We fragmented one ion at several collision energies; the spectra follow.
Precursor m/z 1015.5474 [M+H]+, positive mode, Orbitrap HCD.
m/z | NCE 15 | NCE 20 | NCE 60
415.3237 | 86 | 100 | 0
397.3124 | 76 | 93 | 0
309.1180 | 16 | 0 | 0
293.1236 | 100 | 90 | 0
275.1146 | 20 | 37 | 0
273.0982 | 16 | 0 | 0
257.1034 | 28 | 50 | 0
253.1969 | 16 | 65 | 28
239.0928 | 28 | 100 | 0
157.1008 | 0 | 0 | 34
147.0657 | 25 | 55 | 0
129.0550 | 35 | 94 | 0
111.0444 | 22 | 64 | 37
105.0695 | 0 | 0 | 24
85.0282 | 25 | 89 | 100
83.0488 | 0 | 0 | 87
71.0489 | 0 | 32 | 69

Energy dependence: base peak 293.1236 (C12H21O8+) at low CE -> 85.0282 (C4H5O2+) at high CE.
Which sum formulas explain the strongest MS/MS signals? 415.3237 C27H43O3+; 397.3124 C27H41O2+; 309.1180 C12H21O9+; 293.1236 C12H21O8+; 275.1146 C12H19O7+; 273.0982 C12H17O7+; 257.1034 C12H17O6+; 253.1969 C19H25+. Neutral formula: C51H82O20. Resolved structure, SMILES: C1(OC2CCC3(C)C(=CCC4C3CCC3(C)C4CC4OC5(CCC(C)CO5)C(C)C43)C2)OC(CO)C(OC2OC(C)C(OC3OC(C)C(O)C(O)C3O)C(O)C2O)C(O)C1OC1OC(C)C(O)C(O)C1O. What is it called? Formosanin C. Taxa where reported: Paris polyphylla, Trachycarpus wagnerianus, Trachycarpus fortunei and others.
